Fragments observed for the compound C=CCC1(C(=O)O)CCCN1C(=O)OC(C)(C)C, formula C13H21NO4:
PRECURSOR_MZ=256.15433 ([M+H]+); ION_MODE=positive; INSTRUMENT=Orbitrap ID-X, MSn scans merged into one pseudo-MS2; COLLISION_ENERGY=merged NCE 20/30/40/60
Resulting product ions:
picco 68.04931: 13 (C4H6N+)
picco 82.06497: 10 (C5H8N+)
picco 110.09629: 100 (C7H12N+)
picco 114.05473: 29 (C5H8NO2+)
picco 128.10673: 11 (C7H14NO+)
picco 154.08609: 21 (C8H12NO2+)
picco 156.10172: 48 (C8H14NO2+)
picco 200.09191: 15 (C9H14NO4+)
